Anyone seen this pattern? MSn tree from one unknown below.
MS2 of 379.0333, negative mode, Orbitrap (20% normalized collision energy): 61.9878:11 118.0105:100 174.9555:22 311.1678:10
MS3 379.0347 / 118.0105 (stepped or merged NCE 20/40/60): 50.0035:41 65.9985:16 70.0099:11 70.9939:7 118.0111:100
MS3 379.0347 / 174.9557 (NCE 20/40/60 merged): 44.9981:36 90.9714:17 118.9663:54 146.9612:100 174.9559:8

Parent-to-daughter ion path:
C14H14ClF2N2O4S-, minus C10H12ClNO3S gives C4H2F2NO-
PRECURSOR_TYPE: [M+Cl]-. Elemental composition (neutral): C14H14F2N2O4S. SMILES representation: O=S(=O)(NCc1cc(C(F)F)on1)c1ccc2c(c1)CCCO2.
